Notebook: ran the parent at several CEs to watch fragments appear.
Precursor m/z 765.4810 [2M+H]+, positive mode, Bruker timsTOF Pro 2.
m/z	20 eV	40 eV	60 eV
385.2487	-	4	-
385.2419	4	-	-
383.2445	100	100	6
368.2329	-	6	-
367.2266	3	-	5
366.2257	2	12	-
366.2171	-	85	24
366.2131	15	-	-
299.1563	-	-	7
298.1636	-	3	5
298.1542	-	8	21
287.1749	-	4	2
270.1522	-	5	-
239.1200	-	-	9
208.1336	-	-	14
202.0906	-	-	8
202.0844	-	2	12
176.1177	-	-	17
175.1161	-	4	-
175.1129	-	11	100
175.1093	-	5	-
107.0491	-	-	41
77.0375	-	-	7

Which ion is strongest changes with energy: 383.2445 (C22H31N4O2+) at the low end, 175.1129 (C12H15O+) at the high end.
formula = C22H30N4O2
name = (5R,6S)-5-({[3-(cyclopentyloxy)phenyl]methyl}amino)-6-(1-ethyl-1H-pyrazol-4-yl)piperidin-2-one
smiles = CCn1cc(C2NC(=O)CCC2NCc2cccc(OC3CCCC3)c2)cn1
